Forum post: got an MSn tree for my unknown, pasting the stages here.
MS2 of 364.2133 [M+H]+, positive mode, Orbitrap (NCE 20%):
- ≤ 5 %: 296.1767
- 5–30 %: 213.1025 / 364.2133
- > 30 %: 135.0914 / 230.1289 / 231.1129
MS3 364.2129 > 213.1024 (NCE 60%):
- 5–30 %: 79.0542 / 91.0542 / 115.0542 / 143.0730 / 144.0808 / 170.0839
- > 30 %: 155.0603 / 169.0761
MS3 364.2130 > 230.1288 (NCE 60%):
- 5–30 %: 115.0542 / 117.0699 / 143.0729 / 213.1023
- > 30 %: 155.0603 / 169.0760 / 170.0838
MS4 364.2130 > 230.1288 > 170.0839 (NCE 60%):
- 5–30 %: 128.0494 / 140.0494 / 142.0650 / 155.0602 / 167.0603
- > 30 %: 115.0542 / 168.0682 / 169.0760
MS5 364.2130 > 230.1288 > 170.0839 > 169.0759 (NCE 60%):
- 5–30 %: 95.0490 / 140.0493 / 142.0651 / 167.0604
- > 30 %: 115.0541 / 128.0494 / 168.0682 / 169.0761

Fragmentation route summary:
C21H26N5O+ -(C8H13N3)-> C13H13N2O+
C21H26N5O+ -(C8H10N2)-> C13H16N3O+ -(C2H6NO)-> C11H10N2+ -(H)-> C11H9N2+
Give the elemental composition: C21H25N5O
Candidate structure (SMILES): Cc1cc(C)cc(-n2nc(C(=O)N3CCCCC3c3cn[nH]c3)cc2C)c1
